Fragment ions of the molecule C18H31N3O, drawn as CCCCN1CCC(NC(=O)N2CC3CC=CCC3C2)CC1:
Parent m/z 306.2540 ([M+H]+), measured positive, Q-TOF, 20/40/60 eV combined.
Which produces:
major (over 30%): [183.150 306.255]
moderate (5 to 30%): [79.056 98.098 124.113 140.144]
minor (up to 5%): [77.040 84.082 91.055 93.071 105.071 107.087 138.129 150.092]
Ion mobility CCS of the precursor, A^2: 181.5
